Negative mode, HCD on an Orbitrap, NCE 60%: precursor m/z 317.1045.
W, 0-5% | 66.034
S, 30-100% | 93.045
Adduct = [M-H]-
Candidate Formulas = C18H14N4O2 (+0.3 ppm), C12H21F3O4S (+1.6 ppm), C12H20Cl2N6 (-2.7 ppm), C9H23ClN4O4S (-3.4 ppm); 31 CHNOPSFCl formulas within 5 ppm
Formula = C18H14N4O2
Precursor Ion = C18H13N4O2-
Rdbe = 14
Smiles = O=C(Nc1ccccc1C(=O)Nc1ccccn1)c1cccnc1
Name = N-{2-[(2-pyridinylamino)carbonyl]phenyl}nicotinamide
